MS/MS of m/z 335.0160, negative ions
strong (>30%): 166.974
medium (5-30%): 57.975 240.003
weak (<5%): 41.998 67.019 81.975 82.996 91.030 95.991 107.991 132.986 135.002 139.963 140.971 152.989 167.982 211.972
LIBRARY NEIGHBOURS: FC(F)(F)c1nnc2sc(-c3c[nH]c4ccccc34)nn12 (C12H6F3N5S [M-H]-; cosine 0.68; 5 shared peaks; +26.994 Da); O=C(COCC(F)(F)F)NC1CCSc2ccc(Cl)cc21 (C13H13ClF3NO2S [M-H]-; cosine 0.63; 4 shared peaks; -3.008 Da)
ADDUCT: [M-H]-
FORMULA: C14H12N2O4S2
SMILES: O=C(Nc1sc(C(=O)OCC)c(C)c1SC#N)c1ccco1
INSTRUMENT: Orbitrap ID-X
COLLISION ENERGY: NCE 60%
